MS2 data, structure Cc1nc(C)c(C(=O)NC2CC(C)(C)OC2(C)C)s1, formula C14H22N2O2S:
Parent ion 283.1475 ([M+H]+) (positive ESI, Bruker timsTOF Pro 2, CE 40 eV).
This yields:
Ion m/z	Abund	ion
73.0110	19
86.0967	15	C5H12N+
112.0221	13	C5H6NS+
114.0380	100	C5H8NS+
140.0172	79	C6H6NOS+
157.0434	29	C6H9N2OS+
209.0744	13	C10H13N2OS+
227.0849	33	C10H15N2O2S+
Ion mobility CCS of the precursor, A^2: 172.8
